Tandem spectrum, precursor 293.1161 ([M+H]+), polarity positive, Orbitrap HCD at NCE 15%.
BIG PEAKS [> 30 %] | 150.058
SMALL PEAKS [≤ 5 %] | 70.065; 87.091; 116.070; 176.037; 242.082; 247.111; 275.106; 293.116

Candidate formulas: C14H16F4O2 (+0.6 ppm), C11H20N2O5S (-1.6 ppm), C9H17ClF4N4 (+3.5 ppm), C10H18FN4O3P (-4.2 ppm); 21 CHNOPSFCl formulas within 5 ppm. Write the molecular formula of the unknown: C11H20N2O5S. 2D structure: CC(C)C(NC(=O)N(C)C1CCS(=O)(=O)C1)C(=O)O.
